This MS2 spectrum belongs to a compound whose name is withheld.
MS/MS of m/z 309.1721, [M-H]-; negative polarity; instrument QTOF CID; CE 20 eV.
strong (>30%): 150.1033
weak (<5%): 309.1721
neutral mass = 310.1794
precursor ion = C18H21N4O-
fragments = 150.1033 C8H12N3-
formula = C18H22N4O
rdbe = 10
groups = urea; benzene ring; piperidine; imidazole
smiles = O=C(NC1CCc2ccccc21)N1CCCCC1c1ncc[nH]1
